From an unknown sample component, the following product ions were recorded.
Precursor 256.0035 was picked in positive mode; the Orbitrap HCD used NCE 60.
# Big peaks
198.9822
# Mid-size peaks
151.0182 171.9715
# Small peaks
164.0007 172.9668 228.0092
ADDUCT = [M+H]+
FORMULA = C10H7Cl2N3O
SMILES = O=C1CN2Cc3c(ccc(Cl)c3Cl)NC2=N1
NAME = anagrelide
